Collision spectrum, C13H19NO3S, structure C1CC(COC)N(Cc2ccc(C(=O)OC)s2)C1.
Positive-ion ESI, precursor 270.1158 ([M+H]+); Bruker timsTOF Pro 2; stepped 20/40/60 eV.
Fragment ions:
65.0390:3 84.0031:6 96.0035:2 97.0114:6 99.0272:6 111.9986:8 114.0922:9 127.0221:45 155.0172:100 157.0130:5 270.1164:15
Collision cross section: 161.5
